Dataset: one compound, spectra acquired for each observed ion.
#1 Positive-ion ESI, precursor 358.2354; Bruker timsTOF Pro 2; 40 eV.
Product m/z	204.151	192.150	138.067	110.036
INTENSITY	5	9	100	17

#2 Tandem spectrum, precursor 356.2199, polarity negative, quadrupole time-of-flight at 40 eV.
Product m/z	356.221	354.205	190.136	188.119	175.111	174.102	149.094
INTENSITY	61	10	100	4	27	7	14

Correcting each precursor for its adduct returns 357.2281 from 358.2354 as [M+H]+, 357.2272 from 356.2199 as [M-H]-.
- Candidate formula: C18H27N7O
- Can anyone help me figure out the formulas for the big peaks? from the [M+H]+ precursor, 204.151 C12H18N3+; 192.150 C11H18N3+; 138.067 C6H8N3O+; 110.036 C4H4N3O+
- Annotation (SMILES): CCn1nc(C)c(C(=O)N2CC(c3nc(C(C)C)n[nH]3)C(C3CC3)C2)n1
